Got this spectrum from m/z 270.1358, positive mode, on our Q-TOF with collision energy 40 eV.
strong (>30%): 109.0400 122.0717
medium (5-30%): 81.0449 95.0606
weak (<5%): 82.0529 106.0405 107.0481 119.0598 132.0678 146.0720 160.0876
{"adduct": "[M+H]+", "neutral_mass": "269.1277", "candidate_formulas": "C12H20N3O2P (-2.9 ppm), C14H15N5O (+3.2 ppm), C13H20ClN3O (-3.6 ppm), C10H20FNO6 (+3.9 ppm), C9H21FN3O3P (-7.2 ppm); 17 CHNOPSFCl formulas within 10 ppm", "formula": "C14H15N5O", "fragments": "160.0876 C9H10N3+; 122.0717 C6H8N3+; 109.0400 C5H5N2O+; 81.0449 C4H5N2+", "smiles": "CN(C(=O)c1ccnn1C)c1nc2ccccc2n1C", "name": "N,1-dimethyl-N-(1-methyl-1H-1,3-benzodiazol-2-yl)-1H-pyrazole-5-carboxamide"}
